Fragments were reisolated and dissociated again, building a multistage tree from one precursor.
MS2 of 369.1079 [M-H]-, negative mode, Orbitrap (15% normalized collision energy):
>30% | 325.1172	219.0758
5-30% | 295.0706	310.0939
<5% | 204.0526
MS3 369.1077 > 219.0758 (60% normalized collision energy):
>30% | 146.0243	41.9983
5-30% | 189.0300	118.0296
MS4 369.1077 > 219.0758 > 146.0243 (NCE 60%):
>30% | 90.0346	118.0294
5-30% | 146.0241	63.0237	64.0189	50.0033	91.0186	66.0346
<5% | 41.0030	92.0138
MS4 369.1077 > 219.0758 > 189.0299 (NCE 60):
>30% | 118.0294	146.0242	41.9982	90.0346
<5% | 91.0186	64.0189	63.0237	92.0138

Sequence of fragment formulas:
C19H17N2O6- -(C8H6O3)-> C11H11N2O3- -(C3H7NO)-> C8H4NO2-
C19H17N2O6- -(C8H6O3)-> C11H11N2O3- -(C2H6)-> C9H5N2O3-
1. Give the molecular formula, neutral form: C19H18N2O6
2. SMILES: COc1ccc(OC)c2[nH]c(C(=O)NC(C(=O)O)c3ccc(O)cc3)cc12
